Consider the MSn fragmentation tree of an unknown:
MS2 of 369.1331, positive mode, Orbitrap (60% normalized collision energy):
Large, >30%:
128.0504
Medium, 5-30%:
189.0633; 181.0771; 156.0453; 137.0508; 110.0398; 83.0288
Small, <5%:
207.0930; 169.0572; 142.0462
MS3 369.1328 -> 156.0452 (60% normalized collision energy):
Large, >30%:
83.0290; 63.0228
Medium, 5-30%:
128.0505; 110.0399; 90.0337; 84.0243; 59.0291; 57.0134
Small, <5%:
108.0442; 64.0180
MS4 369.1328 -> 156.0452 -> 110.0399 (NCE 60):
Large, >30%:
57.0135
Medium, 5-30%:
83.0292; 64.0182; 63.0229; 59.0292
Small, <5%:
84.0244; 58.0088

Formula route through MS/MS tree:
C17H17F4N4O+ -(C7H11F4N3)-> C10H6NO+
{"adduct": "[M+H]+", "formula": "C17H16F4N4O", "smiles": "Cc1cnc(C(=O)N2CCN(c3ccc(C(F)(F)F)cn3)CC2)c(F)c1"}
